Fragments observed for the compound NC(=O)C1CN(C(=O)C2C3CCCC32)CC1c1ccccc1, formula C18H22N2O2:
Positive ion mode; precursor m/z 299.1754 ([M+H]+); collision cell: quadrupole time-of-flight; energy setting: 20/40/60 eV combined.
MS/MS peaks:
> mz 191.1185 intens 100 C11H15N2O+
> mz 109.0655 intens 77 C7H9O+
> mz 299.1761 intens 52 C18H23N2O2+
> mz 81.0708 intens 35 C6H9+
> mz 79.0552 intens 21 C6H7+
> mz 174.0923 intens 20 C11H12NO+
> mz 145.0657 intens 12 C10H9O+
> mz 129.0706 intens 8 C10H9+
> mz 282.1500 intens 7 C18H20NO2+
> mz 77.0398 intens 6 C6H5+
> mz 117.0706 intens 5 C9H9+
> mz 127.0551 intens 3 C10H7+
> mz 162.0924 intens 2 C10H12NO+
